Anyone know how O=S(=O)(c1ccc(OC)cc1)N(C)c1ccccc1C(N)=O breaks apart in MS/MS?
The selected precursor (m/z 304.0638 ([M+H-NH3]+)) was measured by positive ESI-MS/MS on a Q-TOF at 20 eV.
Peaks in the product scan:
ABUNDANT: 171.0116 [C7H7O3S+] | LESS ABUNDANT: 107.0493 [C7H7O+]	123.0443	173.0083	304.0639 [C15H14NO4S+] | LOW ABUNDANCE: 77.0385 [C6H5+]	132.0658	135.0553	240.1021
